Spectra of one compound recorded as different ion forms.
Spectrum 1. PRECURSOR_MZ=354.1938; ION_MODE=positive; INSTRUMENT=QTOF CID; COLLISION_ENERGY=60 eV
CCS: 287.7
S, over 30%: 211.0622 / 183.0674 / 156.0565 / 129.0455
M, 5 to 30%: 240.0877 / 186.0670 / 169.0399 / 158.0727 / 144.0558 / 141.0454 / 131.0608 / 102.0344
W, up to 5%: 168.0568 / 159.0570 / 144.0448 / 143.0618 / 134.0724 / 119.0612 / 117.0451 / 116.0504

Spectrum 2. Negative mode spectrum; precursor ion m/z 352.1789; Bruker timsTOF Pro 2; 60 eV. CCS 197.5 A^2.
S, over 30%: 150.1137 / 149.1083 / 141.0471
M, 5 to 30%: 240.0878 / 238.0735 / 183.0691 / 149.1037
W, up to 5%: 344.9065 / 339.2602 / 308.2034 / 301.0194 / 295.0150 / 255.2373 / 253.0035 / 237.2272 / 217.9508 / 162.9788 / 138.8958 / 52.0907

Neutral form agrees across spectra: 353.1865 from 354.1938 as [M+H]+; 353.1862 from 352.1789 as [M-H]-.
formula	C19H23N5O2
fragments	from the [M-H]- precursor, 240.0878 C12H10N5O-; 238.0735 C12H8N5O-; 183.0691 C10H7N4-
smiles	O=c1[nH]c(NCC(O)C2CCCCC2)nc2c1cnn2-c1ccccc1
name	6-[(2-cyclohexyl-2-hydroxyethyl)amino]-1-phenyl-1H,4H,5H-pyrazolo[3,4-d]pyrimidin-4-one
